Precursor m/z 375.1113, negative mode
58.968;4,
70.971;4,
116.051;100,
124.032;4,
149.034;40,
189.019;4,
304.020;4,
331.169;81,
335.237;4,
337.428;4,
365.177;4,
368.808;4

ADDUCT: [M-H]-
FORMULA: C15H19F3N4O2S
SMILES: c1(C(CNS(=O)(=O)c2cnn(CC(F)(F)F)c2)C(C)C)cccnc1
NAME: N-[3-methyl-2-(pyridin-3-yl)butyl]-1-(2,2,2-trifluoroethyl)-1H-pyrazole-4-sulfonamide
INSTRUMENT: Bruker timsTOF Pro 2
COLLISION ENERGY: 40 eV
CCS: 201.9
